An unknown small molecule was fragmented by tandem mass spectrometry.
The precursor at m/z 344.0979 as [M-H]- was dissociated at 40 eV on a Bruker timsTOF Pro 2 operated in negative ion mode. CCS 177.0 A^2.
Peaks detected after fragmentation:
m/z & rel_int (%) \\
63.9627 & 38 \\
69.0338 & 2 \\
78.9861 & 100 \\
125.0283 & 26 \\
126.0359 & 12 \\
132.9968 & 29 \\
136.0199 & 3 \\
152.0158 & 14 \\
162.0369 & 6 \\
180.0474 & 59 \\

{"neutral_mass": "345.1046", "precursor_ion": "C15H19FNO5S-", "fragments": "180.0474 C9H7FNO2-; 162.0369 C9H5FNO-; 152.0158 C7H3FNO2-; 136.0199 C7H3FNO-; 132.9968 C4H5O3S-; 126.0359 C6H5FNO-; 78.9861 CH3O2S-; 63.9627 O2S-", "formula": "C15H20FNO5S", "rdbe": "6", "groups": "amide, benzene ring, aryl fluoride", "smiles": "CS(=O)(=O)CCC(=O)Nc1cc(F)ccc1OCC1CCCO1"}
